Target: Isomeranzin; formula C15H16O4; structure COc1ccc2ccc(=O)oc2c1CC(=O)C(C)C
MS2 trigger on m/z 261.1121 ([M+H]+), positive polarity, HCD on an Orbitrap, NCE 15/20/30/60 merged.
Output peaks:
95.049,0.03 103.054,0.26(C8H7+) 105.069,0.02 131.049,0.86(C9H7O+) 159.044,0.05(C10H7O2+) 161.059,0.02(C10H9O2+) 177.055,0.02(C10H9O3+) 187.039,0.03(C11H7O3+) 189.055,1.00(C11H9O3+) 201.054,0.03(C12H9O3+) 243.102,0.16(C15H15O3+) 261.112,0.08(C15H17O4+)
